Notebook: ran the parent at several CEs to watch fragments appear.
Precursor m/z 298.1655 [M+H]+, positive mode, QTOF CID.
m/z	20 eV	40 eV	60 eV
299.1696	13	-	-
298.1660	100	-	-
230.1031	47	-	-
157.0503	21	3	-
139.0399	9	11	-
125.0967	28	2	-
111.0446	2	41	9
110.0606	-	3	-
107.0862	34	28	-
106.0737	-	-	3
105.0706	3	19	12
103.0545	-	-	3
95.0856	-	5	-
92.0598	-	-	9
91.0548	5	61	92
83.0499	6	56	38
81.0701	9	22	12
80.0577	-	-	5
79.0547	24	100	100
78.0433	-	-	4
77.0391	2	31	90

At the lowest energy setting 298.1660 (C15H24NO5+) is the base peak; at the highest, 79.0547 (C6H7+) is.
1. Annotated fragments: 230.1031 C10H16NO5+; 157.0503 C7H9O4+; 139.0399 C7H7O3+; 125.0967 C8H13O+; 111.0446 C6H7O2+; 107.0862 C8H11+; 105.0706 C8H9+; 91.0548 C7H7+
2. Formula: C15H23NO5
3. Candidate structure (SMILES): C1(C2CC(NC(=O)C3=CC(O)C(O)C(O)C3)CCO2)CC1
4. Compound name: (3R,4S,5R)-N-(2-cyclopropyloxan-4-yl)-3,4,5-trihydroxycyclohex-1-ene-1-carboxamide
